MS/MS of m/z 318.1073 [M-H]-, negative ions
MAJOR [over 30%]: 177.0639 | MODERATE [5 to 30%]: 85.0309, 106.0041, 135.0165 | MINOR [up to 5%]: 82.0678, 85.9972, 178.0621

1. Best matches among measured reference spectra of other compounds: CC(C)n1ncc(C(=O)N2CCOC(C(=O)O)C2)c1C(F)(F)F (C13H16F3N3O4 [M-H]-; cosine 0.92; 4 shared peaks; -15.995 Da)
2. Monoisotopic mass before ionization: 319.1144
3. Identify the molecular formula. C13H16F3N3O3
4. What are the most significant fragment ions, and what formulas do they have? 177.0639 C7H8F3N2-, 135.0165 C4H2F3N2-, 85.0309 C4H5O2-, 82.0678 C5H8N-
5. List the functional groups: carboxylic acid; amide; pyrrolidine; pyrazole; trifluoromethyl
6. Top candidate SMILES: CC(C)n1ncc(C(=O)N2CCC(C(=O)O)C2)c1C(F)(F)F
7. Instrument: Bruker timsTOF Pro 2
8. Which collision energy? 40 eV
9. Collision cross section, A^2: 178.0
